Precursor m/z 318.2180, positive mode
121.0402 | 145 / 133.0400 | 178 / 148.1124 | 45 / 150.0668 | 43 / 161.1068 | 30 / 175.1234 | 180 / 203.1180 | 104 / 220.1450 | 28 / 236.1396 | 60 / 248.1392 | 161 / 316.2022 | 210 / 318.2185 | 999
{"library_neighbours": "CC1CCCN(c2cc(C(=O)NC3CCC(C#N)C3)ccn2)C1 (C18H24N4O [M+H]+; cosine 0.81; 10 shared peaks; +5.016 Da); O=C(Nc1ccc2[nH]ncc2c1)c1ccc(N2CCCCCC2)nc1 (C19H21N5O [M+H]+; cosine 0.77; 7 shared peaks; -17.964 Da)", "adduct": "[M+H]+", "candidate_formulas": "C11H27N9S (-0.9 ppm), C18H27N3O2 (+1.2 ppm), C8H25F2N9O2 (+2.5 ppm), C13H28ClN7 (+3.9 ppm), C17H32ClNO2 (-4.5 ppm); 12 CHNOPSFCl formulas within 10 ppm", "formula": "C18H27N3O2", "rdbe": "7", "groups": "amide, pyridine, piperidine", "smiles": "CC1CCCN(c2cc(C(=O)NCC3CCOCC3)ccn2)C1", "instrument": "Bruker timsTOF Pro 2", "collision_energy": "40 eV", "ccs": "189.1"}
